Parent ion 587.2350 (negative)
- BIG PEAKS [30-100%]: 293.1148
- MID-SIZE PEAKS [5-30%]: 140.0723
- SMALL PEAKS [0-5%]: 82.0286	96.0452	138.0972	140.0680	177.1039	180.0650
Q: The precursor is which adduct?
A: [2M-H]-
Q: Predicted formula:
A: C14H18N2O5
Q: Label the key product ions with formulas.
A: 293.1148 C14H17N2O5-; 180.0650 C9H10NO3-; 140.0723 C7H10NO2-
Q: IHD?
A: 7
Q: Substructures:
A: carboxylic acid; amide; piperidine; pyrrolidine
Q: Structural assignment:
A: Cc1cc(COCC(=O)N2C3CCC(C3)C2C(=O)O)no1
Q: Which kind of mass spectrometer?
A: Bruker timsTOF Pro 2
Q: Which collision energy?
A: stepped 20/40/60 eV
Q: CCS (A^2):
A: 229.7
